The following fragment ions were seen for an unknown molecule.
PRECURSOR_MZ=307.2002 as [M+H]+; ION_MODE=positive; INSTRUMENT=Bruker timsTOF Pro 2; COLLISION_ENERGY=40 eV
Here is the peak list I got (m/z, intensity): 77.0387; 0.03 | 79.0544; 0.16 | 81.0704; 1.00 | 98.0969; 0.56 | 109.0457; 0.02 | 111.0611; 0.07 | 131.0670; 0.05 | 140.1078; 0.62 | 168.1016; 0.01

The [M+H]+ assignment implies a neutral mass of 307.2002 - 1.0073 = 306.1929 Da.
formula_candidates=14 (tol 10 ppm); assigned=C15H25F3N2O; error=+3.3 ppm; rdbe=3
Fragment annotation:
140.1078 C8H14NO+, loss of C7H12F3N
131.0670 C7H9F2+, loss of C8H17FN2O
98.0969 C6H12N+, loss of C9H14F3NO
81.0704 C6H9+, loss of C9H17F3N2O
79.0544 C6H7+, loss of C9H19F3N2O
Substructures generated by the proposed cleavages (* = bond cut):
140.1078 *C1CCC(NC(C)=O)CC1
Spectrum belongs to N-(4-{[4-(trifluoromethyl)cyclohexyl]amino}cyclohexyl)acetamide (C15H25F3N2O); structure given as CC(=O)NC1CCC(NC2CCC(C(F)(F)F)CC2)CC1.
